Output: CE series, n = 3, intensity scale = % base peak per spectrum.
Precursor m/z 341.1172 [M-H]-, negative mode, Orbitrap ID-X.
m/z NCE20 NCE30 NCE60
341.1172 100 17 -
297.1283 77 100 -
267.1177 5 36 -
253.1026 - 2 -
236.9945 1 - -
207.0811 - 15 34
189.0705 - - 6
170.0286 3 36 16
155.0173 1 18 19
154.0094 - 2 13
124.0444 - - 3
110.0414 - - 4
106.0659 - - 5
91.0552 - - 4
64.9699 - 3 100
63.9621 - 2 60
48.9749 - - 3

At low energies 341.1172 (C15H21N2O5S-) dominates the spectrum; 64.9699 (HO2S-) does so at high energies.
FORMULA: C15H22N2O5S
SMILES: Cc1cc(C(=O)O)ccc1S(=O)(=O)NCCN1CCCOCC1
